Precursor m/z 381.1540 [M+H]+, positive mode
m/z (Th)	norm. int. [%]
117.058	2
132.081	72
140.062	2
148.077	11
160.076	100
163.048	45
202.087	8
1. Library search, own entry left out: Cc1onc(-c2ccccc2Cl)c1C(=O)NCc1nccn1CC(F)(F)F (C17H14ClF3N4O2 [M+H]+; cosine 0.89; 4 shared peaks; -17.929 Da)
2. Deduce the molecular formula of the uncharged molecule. C18H19F3N4O2
3. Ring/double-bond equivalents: 10
4. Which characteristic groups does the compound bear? amide, lactam, benzene ring, pyrazole, trifluoromethyl
5. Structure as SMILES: Cn1cc(CNC(=O)CCN2C(=O)CCc3ccccc32)c(C(F)(F)F)n1
6. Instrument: Bruker timsTOF Pro 2
7. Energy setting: 40 eV
8. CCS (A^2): 185.9
